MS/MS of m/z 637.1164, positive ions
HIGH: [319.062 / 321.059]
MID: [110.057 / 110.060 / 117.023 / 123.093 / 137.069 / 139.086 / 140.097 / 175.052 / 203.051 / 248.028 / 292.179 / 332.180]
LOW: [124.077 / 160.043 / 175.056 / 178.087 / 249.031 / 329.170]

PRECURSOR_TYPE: [2M+H]+
Q: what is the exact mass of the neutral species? 318.0553
Assigned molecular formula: C11H15ClN4O3S
Determine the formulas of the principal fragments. 137.069 C7H9N2O+, 123.093 C7H11N2+, 110.060 C6H8NO+
Rings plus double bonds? 6
Annotated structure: Cn1ncc(Cl)c1S(=O)(=O)N1CCCC2C(=O)NCC21
Which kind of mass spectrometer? Bruker timsTOF Pro 2
Collision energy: 20/40/60 eV combined
Collision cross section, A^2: 238.8
